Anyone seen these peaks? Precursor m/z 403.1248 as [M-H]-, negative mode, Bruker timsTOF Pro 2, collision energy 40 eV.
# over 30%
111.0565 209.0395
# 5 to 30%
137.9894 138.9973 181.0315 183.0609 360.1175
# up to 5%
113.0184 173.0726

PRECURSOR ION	C19H20FN4O3S-
FORMULA	C19H21FN4O3S
RDBE	11
SMILES	CC(C)C(=O)Nc1nc(CC(=O)N2CCNC(=O)C2c2ccccc2F)cs1
